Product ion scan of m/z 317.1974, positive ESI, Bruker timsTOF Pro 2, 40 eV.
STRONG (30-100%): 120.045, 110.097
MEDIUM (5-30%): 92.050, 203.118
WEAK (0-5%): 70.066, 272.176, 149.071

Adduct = [M+H]+
Formula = C17H24N4O2
Smiles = Cc1ccncc1C(=O)N1CCC(N2CCCC2C(N)=O)CC1
